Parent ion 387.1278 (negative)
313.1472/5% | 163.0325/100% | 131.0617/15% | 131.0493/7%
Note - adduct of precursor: [M-H]-. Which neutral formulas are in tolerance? C18H25FO6S (-1.3 ppm), C22H20N4OS (-1.8 ppm), C12H21FN10S2 (-6.5 ppm); 123 CHNOPSFCl formulas within 10 ppm. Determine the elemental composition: C22H20N4OS. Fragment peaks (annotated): 163.0325 C8H7N2S-, 131.0617 C8H7N2-, 131.0493 C9H7O-. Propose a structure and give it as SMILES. Cn1c(SCC(=O)NCc2ccc(-c3ccncc3)cc2)nc2ccccc21. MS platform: Bruker timsTOF Pro 2. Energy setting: 40 eV. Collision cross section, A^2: 198.7.
